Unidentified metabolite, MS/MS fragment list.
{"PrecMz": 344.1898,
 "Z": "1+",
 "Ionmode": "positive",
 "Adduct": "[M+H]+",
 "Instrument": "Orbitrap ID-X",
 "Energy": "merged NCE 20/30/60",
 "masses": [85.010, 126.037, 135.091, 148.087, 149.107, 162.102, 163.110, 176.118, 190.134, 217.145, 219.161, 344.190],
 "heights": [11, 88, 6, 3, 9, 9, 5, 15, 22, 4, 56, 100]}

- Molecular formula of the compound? C18H25N5S
- Canonical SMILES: Cc1nc(C)c(CN2CCN(c3ncnc4c3CCCC4)CC2)s1
